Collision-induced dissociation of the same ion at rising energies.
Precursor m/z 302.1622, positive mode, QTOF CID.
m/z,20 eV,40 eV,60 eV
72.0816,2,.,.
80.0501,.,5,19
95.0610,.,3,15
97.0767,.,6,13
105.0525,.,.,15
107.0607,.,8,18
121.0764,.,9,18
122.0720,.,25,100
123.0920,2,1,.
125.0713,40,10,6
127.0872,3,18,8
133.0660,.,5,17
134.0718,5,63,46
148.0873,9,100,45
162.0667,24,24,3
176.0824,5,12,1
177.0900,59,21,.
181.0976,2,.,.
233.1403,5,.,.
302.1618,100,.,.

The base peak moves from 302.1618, C15H20N5O2+, at the lowest energy to 122.0720, C6H8N3+, at the highest.
{"adduct": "[M+H]+", "fragments": "176.0824 C9H10N3O+, 162.0667 C8H8N3O+, 148.0873 C8H10N3+, 134.0718 C7H8N3+, 127.0872 C6H11N2O+, 125.0713 C6H9N2O+, 122.0720 C6H8N3+, 121.0764 C7H9N2+", "formula": "C15H19N5O2", "name": "3-(1,5-dimethyl-1H-pyrazol-4-yl)-5-{[(1,3,5-trimethyl-1H-pyrazol-4-yl)oxy]methyl}-1,2-oxazole", "smiles": "Cc1nn(C)c(C)c1OCc1cc(-c2cnn(C)c2C)no1"}
